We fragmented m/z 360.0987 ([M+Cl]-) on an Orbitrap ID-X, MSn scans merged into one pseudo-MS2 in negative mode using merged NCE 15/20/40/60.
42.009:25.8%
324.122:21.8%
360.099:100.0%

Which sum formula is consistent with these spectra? C14H20ClN5O2
Degree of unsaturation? 7
Elucidated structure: CCCCn1nnnc1NCc1cc(Cl)c(OC)c(OC)c1
